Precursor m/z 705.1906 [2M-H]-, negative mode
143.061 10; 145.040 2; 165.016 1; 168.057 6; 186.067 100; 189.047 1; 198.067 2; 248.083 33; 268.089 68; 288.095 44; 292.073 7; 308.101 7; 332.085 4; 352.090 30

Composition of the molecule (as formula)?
C16H14F3N3O3
Which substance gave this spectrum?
(3S,4S)-1-(5-phenyl-1H-pyrazole-3-carbonyl)-4-(trifluoromethyl)pyrrolidine-3-carboxylic acid
Suggested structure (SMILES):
O=C(O)C1CN(C(=O)c2cc(-c3ccccc3)[nH]n2)CC1C(F)(F)F
Instrument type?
Bruker timsTOF Pro 2
Energy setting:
60 eV
Collision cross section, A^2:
244.0
